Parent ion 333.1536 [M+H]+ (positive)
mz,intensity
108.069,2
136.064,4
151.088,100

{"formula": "C14H19F3N4O2", "precursor_ion": "C14H20F3N4O2+", "smiles": "CC(C)c1cc(C(=O)N2CC(C(N)=O)C(C(F)(F)F)C2)nn1C", "name": "(3S,4S)-1-[1-methyl-5-(propan-2-yl)-1H-pyrazole-3-carbonyl]-4-(trifluoromethyl)pyrrolidine-3-carboxamide", "instrument": "Bruker timsTOF Pro 2", "collision_energy": "40 eV", "ccs": "173.5"}
